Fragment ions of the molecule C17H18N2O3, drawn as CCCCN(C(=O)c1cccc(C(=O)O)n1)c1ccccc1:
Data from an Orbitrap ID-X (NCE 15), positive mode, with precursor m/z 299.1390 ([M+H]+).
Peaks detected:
>30%: 299.1388 [C17H19N2O3+]
5-30%: 243.0762 [C13H11N2O3+], 281.1283 [C17H17N2O2+]
<5%: 225.0658 [C13H9N2O2+], 227.0813 [C13H11N2O2+]
